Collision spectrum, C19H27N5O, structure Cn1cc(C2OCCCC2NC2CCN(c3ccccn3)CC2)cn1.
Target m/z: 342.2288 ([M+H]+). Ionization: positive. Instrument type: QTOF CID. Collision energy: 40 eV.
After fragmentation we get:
95.0612   20 / 107.0612   100 / 121.0771   8 / 133.0768   14 / 137.0721   8 / 161.1082   32 / 165.1033   32 / 167.1190   19
